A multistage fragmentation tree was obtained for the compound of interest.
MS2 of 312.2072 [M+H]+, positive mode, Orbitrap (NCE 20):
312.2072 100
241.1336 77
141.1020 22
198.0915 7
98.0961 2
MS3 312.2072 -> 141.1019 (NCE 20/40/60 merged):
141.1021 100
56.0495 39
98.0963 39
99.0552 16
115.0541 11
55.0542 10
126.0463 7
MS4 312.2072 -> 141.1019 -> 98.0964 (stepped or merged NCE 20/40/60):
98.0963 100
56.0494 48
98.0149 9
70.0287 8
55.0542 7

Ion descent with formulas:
C19H26N3O+ -(C12H13N)-> C7H13N2O+ -(CHNO)-> C6H12N+
FORMULA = C19H25N3O
SMILES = CCn1cc(-c2ccccc2)cc1C(=O)NCCN1CCCC1
NAME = 1-ETHYL-4-PHENYL-N-[2-(PYRROLIDIN-1-YL)ETHYL]-1H-PYRROLE-2-CARBOXAMIDE
